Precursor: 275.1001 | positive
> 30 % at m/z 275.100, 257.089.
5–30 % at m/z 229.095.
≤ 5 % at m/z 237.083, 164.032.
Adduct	[M+H]+
Neutral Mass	274.0929
Candidate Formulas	C12H13F3N2O2 (-0.3 ppm), C7H14ClF3N6 (+2.8 ppm), C15H12F2N2O (+3.8 ppm), C9H14F4N2O3 (-4.5 ppm); 15 CHNOPSFCl formulas within 5 ppm
Formula	C12H13F3N2O2
Precursor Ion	C12H14F3N2O2+
Fragments	257.089 C12H12F3N2O+; 237.083 C12H11F2N2O+; 229.095 C11H12F3N2+
Groups	carboxylic acid, pyridine, piperidine, trifluoromethyl
Smiles	O=C(O)C1CCCN(c2ncccc2C(F)(F)F)C1
Name	1-[3-(trifluoromethyl)pyridin-2-yl]piperidine-3-carboxylic acid
Instrument	Orbitrap ID-X
Collision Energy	NCE 20
